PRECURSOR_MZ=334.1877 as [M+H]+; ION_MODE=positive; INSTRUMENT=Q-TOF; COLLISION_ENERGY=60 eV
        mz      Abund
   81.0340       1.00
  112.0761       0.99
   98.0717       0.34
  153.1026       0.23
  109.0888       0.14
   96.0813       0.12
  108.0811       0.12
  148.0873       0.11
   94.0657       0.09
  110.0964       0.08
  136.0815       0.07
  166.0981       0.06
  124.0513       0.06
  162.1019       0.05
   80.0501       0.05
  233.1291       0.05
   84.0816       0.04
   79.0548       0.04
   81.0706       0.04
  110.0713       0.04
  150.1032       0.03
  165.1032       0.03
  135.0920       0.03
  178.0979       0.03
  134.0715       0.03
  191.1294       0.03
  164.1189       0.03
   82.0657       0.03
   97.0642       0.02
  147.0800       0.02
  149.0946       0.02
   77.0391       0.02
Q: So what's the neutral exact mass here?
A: 333.1801
Q: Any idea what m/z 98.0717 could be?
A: C4H8N3+
Q: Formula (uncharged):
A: C16H23N5O3
Q: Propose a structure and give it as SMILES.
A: Cn1cnnc1CC1(O)CCCN(CC(=O)NCc2ccco2)C1
